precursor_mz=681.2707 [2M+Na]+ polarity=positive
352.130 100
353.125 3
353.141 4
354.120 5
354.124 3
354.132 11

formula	C14H23N3O4S
instrument	Bruker timsTOF Pro 2
collision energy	20 eV
ccs	254.8
